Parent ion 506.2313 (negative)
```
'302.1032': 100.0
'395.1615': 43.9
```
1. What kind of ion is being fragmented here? [M-H]-
2. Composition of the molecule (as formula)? C29H29N7O2
3. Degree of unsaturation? 19
4. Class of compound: Anilides
5. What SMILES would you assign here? Cc1cc(NC(=O)c2cccc(NC(=O)C=CCN(C)C)c2)ccc1Nc1nccc(-c2cccnc2)n1
6. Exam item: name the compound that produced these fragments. JNK-IN-8
7. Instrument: Orbitrap ID-X
8. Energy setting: NCE 60%
